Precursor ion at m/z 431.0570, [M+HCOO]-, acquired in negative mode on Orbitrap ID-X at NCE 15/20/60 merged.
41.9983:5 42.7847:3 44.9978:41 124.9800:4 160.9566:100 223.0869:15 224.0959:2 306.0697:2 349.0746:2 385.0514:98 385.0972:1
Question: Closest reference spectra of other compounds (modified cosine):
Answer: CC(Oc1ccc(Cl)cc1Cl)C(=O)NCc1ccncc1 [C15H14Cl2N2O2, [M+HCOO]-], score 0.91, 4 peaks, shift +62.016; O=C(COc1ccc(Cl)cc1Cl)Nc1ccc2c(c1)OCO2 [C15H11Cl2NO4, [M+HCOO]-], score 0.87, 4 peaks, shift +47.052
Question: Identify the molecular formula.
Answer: C20H16Cl2N2O2
Question: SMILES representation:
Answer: O=C(NCc1ccccn1)c1ccc(COc2cc(Cl)ccc2Cl)cc1
Question: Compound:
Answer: 4-[(2,5-dichlorophenoxy)methyl]-N-(pyridin-2-ylmethyl)benzamide
